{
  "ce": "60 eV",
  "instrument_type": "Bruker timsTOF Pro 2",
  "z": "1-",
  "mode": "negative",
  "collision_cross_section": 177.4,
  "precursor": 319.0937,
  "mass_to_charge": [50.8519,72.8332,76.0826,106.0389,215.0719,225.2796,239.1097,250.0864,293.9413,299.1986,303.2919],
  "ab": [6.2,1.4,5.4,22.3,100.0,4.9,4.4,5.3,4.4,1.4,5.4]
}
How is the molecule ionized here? [M-H]-
Assigned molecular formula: C13H18F2N2O3S
What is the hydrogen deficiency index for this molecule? 5
2D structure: Fc1cccc(F)c1C(=O)NCCNS(=O)(=O)CCCC
